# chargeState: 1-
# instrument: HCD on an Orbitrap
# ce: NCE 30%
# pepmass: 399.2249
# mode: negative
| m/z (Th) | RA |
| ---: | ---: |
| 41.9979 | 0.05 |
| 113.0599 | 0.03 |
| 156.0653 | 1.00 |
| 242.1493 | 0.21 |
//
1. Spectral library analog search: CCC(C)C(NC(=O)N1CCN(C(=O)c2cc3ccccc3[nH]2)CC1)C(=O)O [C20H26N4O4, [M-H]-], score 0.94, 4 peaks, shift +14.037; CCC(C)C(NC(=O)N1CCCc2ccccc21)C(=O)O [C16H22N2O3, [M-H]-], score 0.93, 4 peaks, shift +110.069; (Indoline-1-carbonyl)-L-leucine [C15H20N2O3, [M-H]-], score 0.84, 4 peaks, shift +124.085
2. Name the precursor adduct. [M-H]-
3. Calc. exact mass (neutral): 400.2322
4. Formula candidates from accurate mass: C18H32N4O6 (0.0 ppm), C20H37N2O2PS (+2.1 ppm), C19H36N4OS2 (-2.2 ppm), C19H39ClFO3P (+3.1 ppm), C17H35F2N2O4P (+4.8 ppm); 30 CHNOPSFCl formulas within 5 ppm
5. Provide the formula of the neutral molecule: C18H32N4O6
6. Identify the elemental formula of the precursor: C18H31N4O6-
7. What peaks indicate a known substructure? 41.9979 = cyanate
8. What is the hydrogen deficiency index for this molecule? 5
9. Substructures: carboxylic acid; urea; piperazine
10. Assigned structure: CCC(C)C(NC(=O)N1CCN(C(=O)NC(C(=O)O)C(C)CC)CC1)C(=O)O
